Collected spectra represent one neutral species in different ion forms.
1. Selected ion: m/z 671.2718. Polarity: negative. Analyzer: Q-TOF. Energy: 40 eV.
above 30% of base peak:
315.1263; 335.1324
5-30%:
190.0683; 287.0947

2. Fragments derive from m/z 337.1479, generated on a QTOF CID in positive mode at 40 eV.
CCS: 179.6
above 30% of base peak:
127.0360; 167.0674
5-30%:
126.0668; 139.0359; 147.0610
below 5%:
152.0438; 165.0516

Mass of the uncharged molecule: 336.1395 from 671.2718 as [2M-H]-; 336.1406 from 337.1479 as [M+H]+.
Q: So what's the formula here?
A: C16H18F2N4O2
Q: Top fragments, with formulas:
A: from the [2M-H]- precursor, 335.1324 C16H17F2N4O2-; 315.1263 C16H16FN4O2-; 287.0947 C14H12FN4O2-
Q: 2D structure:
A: [nH]1[nH]c(CCCNC(=O)C2(c3ccc(F)cc3F)CCC2)nc1=O
